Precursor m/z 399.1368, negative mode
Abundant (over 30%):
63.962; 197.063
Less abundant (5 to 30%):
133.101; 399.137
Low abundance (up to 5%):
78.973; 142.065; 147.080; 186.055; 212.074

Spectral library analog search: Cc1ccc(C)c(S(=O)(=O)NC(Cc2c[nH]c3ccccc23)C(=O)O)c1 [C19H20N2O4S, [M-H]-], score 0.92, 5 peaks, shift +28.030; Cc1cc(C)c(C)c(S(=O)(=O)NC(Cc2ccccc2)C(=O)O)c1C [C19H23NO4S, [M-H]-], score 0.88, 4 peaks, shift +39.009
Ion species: [M-H]-
Formula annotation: C21H24N2O4S
Can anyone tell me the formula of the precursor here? C21H23N2O4S-
double_bond_equivalents: 11
What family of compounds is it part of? Benzenesulfonamides
Which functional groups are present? carboxylic acid, sulfonamide, benzene ring, indole
Resolved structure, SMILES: Cc1cc(C)c(C)c(S(=O)(=O)NC(Cc2c[nH]c3ccccc23)C(=O)O)c1C
Instrument: Orbitrap ID-X
Collision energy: stepped or merged NCE 20/30/60
